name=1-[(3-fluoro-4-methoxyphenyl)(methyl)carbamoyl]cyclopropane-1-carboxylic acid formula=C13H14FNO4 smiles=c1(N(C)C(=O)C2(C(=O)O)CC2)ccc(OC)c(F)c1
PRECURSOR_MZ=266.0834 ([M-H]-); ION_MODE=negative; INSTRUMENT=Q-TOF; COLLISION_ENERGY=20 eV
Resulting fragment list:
peak_list = {138.037: 131, 139.044: 890, 150.048: 102, 154.068: 721, 165.068: 53, 205.070: 62, 207.069: 999, 222.093: 258}
Ion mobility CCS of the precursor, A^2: 168.9
